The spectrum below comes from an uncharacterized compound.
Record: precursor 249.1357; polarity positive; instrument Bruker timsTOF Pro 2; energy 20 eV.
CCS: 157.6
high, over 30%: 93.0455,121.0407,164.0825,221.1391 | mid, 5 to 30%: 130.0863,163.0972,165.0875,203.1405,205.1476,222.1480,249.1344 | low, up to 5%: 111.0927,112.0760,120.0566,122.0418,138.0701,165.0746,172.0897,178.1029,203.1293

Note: [M+H]+ assumed; M = 249.1357 - 1.0073 = 248.1284 Da.
10 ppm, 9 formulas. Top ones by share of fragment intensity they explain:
C9H17FN4O3 -0.2 ppm, 54%
C10H21N2O3P -2.2 ppm, 77%
C11H21ClN2O2 -3.0 ppm, 75%
C12H16N4O2 +4.4 ppm, 88%
Of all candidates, C12H16N4O2 explains the product ions best (+4.4 ppm, RDBE 7).
Candidate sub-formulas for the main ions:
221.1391 C11H17N4O+, loss of carbon monoxide (CO)
164.0825 C8H10N3O+, loss of C4H7NO
163.0972 C8H11N4+, loss of C4H6O2
121.0407 C6H5N2O+, loss of C6H12N2O
93.0455 C5H5N2+, loss of C7H12N2O2
Verdict: 4-(6-aminopyridine-2-carbonyl)-3-ethylpiperazin-2-one, formula C12H16N4O2, SMILES CCC1C(=O)NCCN1C(=O)c1cccc(N)n1.
